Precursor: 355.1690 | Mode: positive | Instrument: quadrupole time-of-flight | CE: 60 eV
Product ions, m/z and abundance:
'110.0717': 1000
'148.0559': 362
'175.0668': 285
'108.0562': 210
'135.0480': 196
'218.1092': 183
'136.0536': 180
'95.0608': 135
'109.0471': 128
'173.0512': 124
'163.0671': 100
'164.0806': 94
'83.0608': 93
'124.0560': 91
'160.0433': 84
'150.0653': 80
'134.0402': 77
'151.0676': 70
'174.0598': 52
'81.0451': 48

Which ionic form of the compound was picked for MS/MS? [M+H]+
Molecular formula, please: C18H19FN6O
Give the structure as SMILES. Cc1cc(F)ccc1-n1ccc(NC2CCN(c3cnn(C)c3)C2=O)n1
Name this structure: 3-{[1-(4-fluoro-2-methylphenyl)-1H-pyrazol-3-yl]amino}-1-(1-methyl-1H-pyrazol-4-yl)pyrrolidin-2-one
